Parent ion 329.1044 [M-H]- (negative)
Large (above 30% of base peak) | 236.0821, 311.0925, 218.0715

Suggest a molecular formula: C19H14N4O2
Propose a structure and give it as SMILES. Cc1cc(-c2nc3ncccc3o2)ccc1NC(=O)c1cccnc1
Proposed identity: N-[2-methyl-4-([1,3]oxazolo[4,5-b]pyridin-2-yl)phenyl]pyridine-3-carboxamide
Instrument: Orbitrap ID-X
CE: NCE 45%
